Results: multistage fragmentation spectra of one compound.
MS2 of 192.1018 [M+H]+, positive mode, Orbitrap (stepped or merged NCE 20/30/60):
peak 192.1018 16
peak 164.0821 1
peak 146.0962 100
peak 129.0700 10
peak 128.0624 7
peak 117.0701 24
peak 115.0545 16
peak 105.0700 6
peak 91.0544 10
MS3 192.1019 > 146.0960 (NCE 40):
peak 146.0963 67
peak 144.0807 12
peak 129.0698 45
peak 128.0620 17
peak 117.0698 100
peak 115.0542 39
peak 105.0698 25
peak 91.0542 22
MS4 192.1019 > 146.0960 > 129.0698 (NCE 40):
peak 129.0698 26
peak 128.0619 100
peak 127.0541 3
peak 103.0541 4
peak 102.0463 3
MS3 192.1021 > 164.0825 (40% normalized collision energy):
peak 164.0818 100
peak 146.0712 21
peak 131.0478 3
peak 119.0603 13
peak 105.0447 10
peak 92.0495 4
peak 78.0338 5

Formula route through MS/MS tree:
C11H14NO2+ -(CH2O2)-> C10H12N+ -(H3N)-> C10H9+
C11H14NO2+ -(CH2N)-> C10H12O2+
Formula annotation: C11H13NO2
Proposed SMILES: O=C(O)C1NCCC1c1ccccc1
Name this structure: 3-phenylpyrrolidine-2-carboxylic Acid
